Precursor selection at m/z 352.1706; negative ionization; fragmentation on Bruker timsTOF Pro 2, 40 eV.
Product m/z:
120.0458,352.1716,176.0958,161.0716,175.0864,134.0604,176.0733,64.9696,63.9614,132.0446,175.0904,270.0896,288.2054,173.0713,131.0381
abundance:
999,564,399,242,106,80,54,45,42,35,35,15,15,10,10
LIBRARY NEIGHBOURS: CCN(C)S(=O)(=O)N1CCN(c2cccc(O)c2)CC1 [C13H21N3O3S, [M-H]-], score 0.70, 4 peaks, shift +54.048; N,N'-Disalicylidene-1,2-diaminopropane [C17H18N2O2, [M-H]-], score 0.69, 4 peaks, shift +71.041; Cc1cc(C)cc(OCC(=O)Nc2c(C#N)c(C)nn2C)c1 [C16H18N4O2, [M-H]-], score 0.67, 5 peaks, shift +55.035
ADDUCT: [M-H]-
FORMULA: C17H27N3O3S
PRECURSOR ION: C17H26N3O3S-
FRAGMENTS: 176.0958 C10H12N2O-, 175.0864 C10H11N2O-, 161.0716 C9H9N2O-, 134.0604 C8H8NO-, 120.0458 C7H6NO-
GROUPS: phenol; aniline nitrogen; sulfonamide; benzene ring; piperazine
SMILES: CN(C1CCCCC1)S(=O)(=O)N1CCN(c2cccc(O)c2)CC1
NAME: N-cyclohexyl-4-(3-hydroxyphenyl)-N-methylpiperazine-1-sulfonamide
